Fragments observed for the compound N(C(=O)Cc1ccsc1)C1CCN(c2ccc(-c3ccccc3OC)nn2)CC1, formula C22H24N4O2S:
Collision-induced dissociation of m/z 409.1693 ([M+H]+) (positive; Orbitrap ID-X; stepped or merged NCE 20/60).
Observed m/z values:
97.010 = 0.06
187.086 = 0.05
214.097 = 0.43
240.113 = 0.05
252.113 = 0.04
253.121 = 0.05
268.145 = 0.10
409.169 = 1.00
